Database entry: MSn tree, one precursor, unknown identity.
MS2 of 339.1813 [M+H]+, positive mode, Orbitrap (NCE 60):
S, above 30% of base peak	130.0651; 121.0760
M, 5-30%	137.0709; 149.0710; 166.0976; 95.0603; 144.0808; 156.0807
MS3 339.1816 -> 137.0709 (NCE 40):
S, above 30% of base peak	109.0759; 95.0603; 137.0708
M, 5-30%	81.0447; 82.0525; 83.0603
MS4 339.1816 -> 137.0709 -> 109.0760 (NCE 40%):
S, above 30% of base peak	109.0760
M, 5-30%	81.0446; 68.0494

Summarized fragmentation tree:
C19H23N4O2+ -(C12H14N2O)-> C7H9N2O+ -(CO)-> C6H9N2+
Q: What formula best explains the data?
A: C19H22N4O2
Q: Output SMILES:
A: C(=O)(NC(CO)Cc1c[nH]c2ccccc12)C1CCc2nccn2C1
